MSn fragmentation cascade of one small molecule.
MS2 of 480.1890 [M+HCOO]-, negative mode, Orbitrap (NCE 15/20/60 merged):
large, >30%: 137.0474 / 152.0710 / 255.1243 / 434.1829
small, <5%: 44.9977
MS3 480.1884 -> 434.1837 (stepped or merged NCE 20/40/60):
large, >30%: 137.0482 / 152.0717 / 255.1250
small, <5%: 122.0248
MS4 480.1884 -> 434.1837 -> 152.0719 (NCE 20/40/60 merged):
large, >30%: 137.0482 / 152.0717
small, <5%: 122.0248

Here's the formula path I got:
C24H26N5O6- -(CH2O2)-> C23H24N5O4- -(C15H14N4O2)-> C8H10NO2-
Formula: C23H25N5O4
Smiles: COc1cc(NC(=O)Nc2cccc(-c3ccc(N4CCOCC4)nn3)c2)cc(OC)c1
Name: 3-(3,5-DIMETHOXYPHENYL)-1-{3-[6-(MORPHOLIN-4-YL)PYRIDAZIN-3-YL]PHENYL}UREA
